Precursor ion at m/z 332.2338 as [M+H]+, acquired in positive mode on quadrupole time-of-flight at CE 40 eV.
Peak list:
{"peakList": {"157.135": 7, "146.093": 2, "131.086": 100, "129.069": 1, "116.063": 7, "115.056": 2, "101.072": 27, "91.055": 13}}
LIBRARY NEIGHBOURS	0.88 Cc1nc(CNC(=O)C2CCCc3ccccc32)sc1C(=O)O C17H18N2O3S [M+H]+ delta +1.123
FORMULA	C19H29N3O2
FRAGMENTS	157.135 C8H17N2O+, 131.086 C10H11+, 116.063 C9H8+, 101.072 C4H9N2O+, 91.055 C7H7+
SMILES	CN(CC(=O)NC1CCCc2ccccc21)CC(=O)NC(C)(C)C
NAME	N-tert-butyl-2-[methyl({[(1,2,3,4-tetrahydronaphthalen-1-yl)carbamoyl]methyl})amino]acetamide
